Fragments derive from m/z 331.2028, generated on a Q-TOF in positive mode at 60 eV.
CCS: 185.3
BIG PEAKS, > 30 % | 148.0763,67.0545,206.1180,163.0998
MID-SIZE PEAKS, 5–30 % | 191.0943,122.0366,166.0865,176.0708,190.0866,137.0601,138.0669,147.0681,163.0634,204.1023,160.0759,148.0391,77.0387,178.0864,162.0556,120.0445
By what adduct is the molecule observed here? [M+H]+. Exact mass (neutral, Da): 330.1943. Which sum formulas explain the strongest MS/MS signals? 206.1180 C12H16NO2+, 191.0943 C11H13NO2+, 163.0998 C10H13NO+, 148.0763 C9H10NO+, 67.0545 C5H7+. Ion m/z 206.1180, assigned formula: C12H16NO2+. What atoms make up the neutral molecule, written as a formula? C19H26N2O3. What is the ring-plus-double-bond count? 8. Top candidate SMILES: N1(c2cc(OC)cc(OC)c2)CCC(NC(=O)CC2C=CCC2)C1.
